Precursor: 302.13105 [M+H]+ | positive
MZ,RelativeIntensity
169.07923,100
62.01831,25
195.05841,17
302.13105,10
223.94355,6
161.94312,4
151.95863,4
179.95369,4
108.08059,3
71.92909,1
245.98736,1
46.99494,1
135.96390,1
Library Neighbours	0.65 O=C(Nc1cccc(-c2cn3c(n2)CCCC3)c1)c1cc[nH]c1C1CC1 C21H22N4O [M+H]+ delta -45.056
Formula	C16H19N3OS
Smiles	c1(C)ccc(NC(=O)Nc2nc3c(s2)CC(C)CC3)cc1
Instrument	Orbitrap ID-X
Collision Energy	30% (normalized)
